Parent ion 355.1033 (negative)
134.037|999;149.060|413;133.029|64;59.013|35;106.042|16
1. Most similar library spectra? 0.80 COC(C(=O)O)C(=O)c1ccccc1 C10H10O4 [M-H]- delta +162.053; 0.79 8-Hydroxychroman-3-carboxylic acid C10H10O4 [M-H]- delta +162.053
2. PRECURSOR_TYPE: [M-H]-
3. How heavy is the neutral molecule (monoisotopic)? 356.1107
4. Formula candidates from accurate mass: C16H20O9 (-0.4 ppm), C22H22Cl2 (+2.0 ppm), C10H21N4O8P (+2.5 ppm), C15H18F2N4O2S (-3.6 ppm), C13H21FO10 (-3.6 ppm); 53 CHNOPSFCl formulas within 5 ppm
5. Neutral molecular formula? C16H20O9
6. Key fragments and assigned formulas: 149.060 C9H9O2-, 134.037 C8H6O2-, 133.029 C8H5O2-
7. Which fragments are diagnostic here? 59.013 = acetate or sugar cross-ring ion
8. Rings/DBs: 7
9. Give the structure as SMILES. COc1ccc(C=CC(=O)O)c(OC2OC(CO)C(O)C(O)C2O)c1
10. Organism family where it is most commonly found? Asteraceae
11. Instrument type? Orbitrap ID-X
12. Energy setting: 60% (normalized)
